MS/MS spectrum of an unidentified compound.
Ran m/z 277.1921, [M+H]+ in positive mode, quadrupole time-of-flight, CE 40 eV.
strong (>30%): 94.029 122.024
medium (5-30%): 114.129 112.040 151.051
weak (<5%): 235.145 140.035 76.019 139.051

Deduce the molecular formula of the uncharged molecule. C16H24N2O2
Which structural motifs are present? amide, pyridine
Annotated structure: CCC1(CC)CN(C(=O)c2ccc(OC(C)C)cn2)C1
